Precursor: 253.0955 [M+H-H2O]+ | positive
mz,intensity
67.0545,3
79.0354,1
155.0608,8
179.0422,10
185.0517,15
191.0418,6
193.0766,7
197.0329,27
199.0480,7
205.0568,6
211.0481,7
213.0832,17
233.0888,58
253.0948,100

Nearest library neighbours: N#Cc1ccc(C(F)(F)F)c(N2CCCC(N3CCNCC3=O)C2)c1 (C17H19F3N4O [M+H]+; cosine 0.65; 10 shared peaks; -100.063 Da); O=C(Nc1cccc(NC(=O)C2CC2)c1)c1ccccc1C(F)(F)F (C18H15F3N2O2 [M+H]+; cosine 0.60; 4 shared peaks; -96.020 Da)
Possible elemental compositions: C9H19ClN2O5 (+2.0 ppm), C13H13F3N2O (+2.9 ppm), C12H18ClF3O (-3.8 ppm), C12H24Cl2S (+4.5 ppm), C10H14N4O5 (+8.8 ppm); 30 CHNOPSFCl formulas within 10 ppm
What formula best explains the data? C13H13F3N2O
Can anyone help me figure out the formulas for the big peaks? 233.0888 C13H11F2N2+, 213.0832 C13H10FN2+, 197.0329 C9H4F3N2+, 179.0422 C9H5F2N2+, 155.0608 C10H7N2+
What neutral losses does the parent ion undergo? FH (hydrogen fluoride) to 233.0888
Resolved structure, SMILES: N#Cc1ccc(C(F)(F)F)c(NCC(O)C2CC2)c1
Instrument: Bruker timsTOF Pro 2
Energy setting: 20 eV
CCS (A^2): 152.8
